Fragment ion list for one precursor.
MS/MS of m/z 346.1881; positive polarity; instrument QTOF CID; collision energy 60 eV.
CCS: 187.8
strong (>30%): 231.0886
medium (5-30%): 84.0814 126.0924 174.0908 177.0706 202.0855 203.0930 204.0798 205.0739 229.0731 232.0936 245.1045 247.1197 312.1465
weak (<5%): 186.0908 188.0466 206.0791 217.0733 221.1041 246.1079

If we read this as [M+H]+, the neutral should be 346.1881 - 1.0073 = 345.1808 Da.
Only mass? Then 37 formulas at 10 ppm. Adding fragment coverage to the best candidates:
C17H23N5O3 +2.1 ppm, 86%
C15H28N3O4P -2.7 ppm, 80%
C17H31NO2S2 +3.5 ppm, 77%
C13H27F3N3O2P +4.4 ppm, 76%
Fragment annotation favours C17H23N5O3, with a +2.1 ppm error and RDBE of 9.
Annotated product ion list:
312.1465 C16H18N5O2+, loss of CH6O
247.1197 C12H15N4O2+, loss of C5H9NO
245.1045 C12H13N4O2+, loss of C5H11NO
231.0886 C11H11N4O2+, loss of C6H13NO
229.0731 C11H9N4O2+, loss of C6H15NO
205.0739 C9H9N4O2+, loss of C8H15NO
203.0930 C10H11N4O+, loss of C7H13NO2
126.0924 C7H12NO+, loss of C10H12N4O2
84.0814 C5H10N+, loss of C12H14N4O3
Substructures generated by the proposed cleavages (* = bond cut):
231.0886 *CN(*)c1nc(N)c2cc(OC)c(OC)cc2n1
229.0731 *CN(*)c1nc(N)c2cc(OC)c(OC)cc2n1
126.0924 *CCN(CC(*)C)C(C)=O
The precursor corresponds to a C17H23N5O3 species with structure COc1cc2nc(N3CCN(C(C)=O)CC3C)nc(N)c2cc1OC.
